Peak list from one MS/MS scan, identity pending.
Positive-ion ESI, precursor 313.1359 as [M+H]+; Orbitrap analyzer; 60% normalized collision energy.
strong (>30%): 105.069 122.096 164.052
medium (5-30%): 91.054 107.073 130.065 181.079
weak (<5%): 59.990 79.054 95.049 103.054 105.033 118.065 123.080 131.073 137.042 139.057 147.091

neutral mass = 312.1296
precursor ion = C18H21N2OS+
fragments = 164.052 C9H10NS+; 122.096 C8H12N+; 105.069 C8H9+
diagnostic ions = 91.054 = benzyl/tropylium
formula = C18H20N2OS
groups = aniline nitrogen; thiol; benzene ring
smiles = Cc1cccc(NC(S)=NC(=O)CCc2ccccc2)c1C
